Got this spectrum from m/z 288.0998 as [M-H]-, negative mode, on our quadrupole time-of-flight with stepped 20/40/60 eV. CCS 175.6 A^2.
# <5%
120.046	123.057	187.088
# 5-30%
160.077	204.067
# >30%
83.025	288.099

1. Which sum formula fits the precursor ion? C14H14N3O4-
2. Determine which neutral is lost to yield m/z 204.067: C3H4N2O
3. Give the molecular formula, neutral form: C14H15N3O4
4. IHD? 9
5. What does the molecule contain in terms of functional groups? carboxylic acid, amide, benzene ring
6. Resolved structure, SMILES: CCC(NC(=O)c1cccc(C(=O)O)c1)c1noc(C)n1
